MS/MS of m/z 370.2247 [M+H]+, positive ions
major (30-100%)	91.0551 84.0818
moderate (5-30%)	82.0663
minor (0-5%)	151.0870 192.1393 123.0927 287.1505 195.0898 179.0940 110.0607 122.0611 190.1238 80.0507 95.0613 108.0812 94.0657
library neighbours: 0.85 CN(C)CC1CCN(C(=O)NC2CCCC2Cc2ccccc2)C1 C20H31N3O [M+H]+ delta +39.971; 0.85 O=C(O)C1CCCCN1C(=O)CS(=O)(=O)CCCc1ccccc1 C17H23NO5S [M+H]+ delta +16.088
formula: C20H27N5O2
fragments: 287.1505 C15H19N4O2+; 192.1393 C12H18NO+; 91.0551 C7H7+; 84.0818 C5H10N+; 82.0663 C5H8N+
diagnostic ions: 91.0551 = benzyl/tropylium, 84.0818 = tetrahydropyridinium (piperidine type)
groups: amide; secondary amine; benzene ring; piperidine
smiles: O=C(c1cn(C2CCNCC2)nn1)N1CCC(OCc2ccccc2)CC1
instrument: Bruker timsTOF Pro 2
collision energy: 40 eV
ccs: 193.4
